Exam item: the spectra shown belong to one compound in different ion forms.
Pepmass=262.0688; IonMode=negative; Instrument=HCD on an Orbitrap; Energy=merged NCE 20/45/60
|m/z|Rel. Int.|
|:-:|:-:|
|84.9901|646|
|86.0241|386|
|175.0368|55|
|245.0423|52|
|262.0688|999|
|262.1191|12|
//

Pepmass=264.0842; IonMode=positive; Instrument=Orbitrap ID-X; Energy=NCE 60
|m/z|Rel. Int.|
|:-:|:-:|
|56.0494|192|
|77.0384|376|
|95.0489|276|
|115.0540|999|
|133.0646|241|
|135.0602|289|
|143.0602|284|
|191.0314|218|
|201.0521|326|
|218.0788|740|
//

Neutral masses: 263.0761 from 262.0688 as [M-H]-; 263.0769 from 264.0842 as [M+H]+.
formula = C11H12F3NO3
fragments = from the [M+H]+ precursor, 218.0788 C10H11F3NO+, 201.0521 C10H8F3O+, 115.0540 C9H7+, 95.0489 C6H7O+, 77.0384 C6H5+
smiles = CC(N)(Cc1ccc(OC(F)(F)F)cc1)C(=O)O
